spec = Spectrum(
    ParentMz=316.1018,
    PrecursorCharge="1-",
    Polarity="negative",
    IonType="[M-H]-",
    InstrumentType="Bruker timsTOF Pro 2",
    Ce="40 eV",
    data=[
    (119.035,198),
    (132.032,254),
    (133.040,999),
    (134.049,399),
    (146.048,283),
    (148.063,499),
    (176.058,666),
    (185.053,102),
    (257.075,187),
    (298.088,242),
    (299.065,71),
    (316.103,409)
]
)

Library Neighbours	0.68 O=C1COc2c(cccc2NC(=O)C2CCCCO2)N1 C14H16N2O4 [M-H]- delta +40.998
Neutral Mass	317.1088
Formula	C15H13F2N5O
Precursor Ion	C15H12F2N5O-
Fragments	176.058 C7H6N5O-, 148.063 C6H6N5-, 132.032 C5H2N5-
Smiles	OC1CC(c2ccc(F)c(F)c2)N(c2ncnc3nc[nH]c23)C1
Name	5-(3,4-difluorophenyl)-1-(7H-purin-6-yl)pyrrolidin-3-ol
